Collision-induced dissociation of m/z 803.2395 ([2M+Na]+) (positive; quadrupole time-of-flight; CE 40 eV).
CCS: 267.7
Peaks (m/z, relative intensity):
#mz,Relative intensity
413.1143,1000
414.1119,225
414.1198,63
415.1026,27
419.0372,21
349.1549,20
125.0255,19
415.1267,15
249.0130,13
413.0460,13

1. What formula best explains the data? C19H22N2O5S
2. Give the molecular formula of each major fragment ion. 413.1143 C19H22N2NaO5S+
3. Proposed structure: COc1ccc(NS(=O)(=O)c2cc(C(=O)N3CCOCC3)ccc2C)cc1
4. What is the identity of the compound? N-(4-methoxyphenyl)-2-methyl-5-(morpholine-4-carbonyl)benzene-1-sulfonamide
